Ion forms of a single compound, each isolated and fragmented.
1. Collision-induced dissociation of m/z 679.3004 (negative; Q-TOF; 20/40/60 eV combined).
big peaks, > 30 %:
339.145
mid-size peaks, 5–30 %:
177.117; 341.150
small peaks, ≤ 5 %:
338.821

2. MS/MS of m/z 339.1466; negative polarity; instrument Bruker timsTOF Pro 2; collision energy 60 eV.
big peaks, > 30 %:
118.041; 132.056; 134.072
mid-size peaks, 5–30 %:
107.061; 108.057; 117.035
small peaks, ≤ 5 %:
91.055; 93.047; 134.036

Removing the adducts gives 340.1538 from 679.3004 as [2M-H]-; 340.1539 from 339.1466 as [M-H]-.
FORMULA	C18H20N4O3
FRAGMENTS	from the [M-H]- precursor, 134.072 C7H8N3-; 132.056 C7H6N3-; 118.041 C6H4N3-; 117.035 C8H5O-; 107.061 C6H7N2-
SMILES	Cc1nccnc1N1CCN(C(=O)Cc2ccc(C(=O)O)cc2)CC1
